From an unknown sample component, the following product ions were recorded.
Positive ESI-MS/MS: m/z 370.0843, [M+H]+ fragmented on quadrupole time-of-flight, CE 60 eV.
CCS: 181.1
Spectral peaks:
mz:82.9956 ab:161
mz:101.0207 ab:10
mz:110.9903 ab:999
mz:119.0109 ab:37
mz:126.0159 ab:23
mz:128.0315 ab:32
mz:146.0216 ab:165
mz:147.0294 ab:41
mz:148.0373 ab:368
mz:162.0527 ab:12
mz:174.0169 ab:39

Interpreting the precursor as [M+H]+ gives M = 370.0843 - 1.0073, i.e. 369.0770 Da.
Of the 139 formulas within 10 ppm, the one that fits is C16H14F3N3O2S (+3.1 ppm, RDBE 10).
Fragment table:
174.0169 C7H3F3NO+, loss of C9H12N2OS
148.0373 C6H5F3N+, loss of C10H10N2O2S
146.0216 C6H3F3N+, loss of C10H12N2O2S
110.9903 C5H3OS+, loss of C11H12F3N3O
These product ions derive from O=C(c1ccsc1)N1CCN(C(=O)c2ccncc2C(F)(F)F)CC1, molecular formula C16H14F3N3O2S.
